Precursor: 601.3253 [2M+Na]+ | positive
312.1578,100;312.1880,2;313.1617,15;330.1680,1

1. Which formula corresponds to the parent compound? C17H23NO3
2. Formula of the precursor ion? C34H46N2NaO6+
3. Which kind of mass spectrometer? Bruker timsTOF Pro 2
4. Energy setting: 40 eV
5. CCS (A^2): 261.2
